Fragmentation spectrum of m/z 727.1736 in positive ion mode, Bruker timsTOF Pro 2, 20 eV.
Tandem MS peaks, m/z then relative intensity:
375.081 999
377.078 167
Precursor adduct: [2M+Na]+. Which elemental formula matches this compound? C16H20N2O3S2.
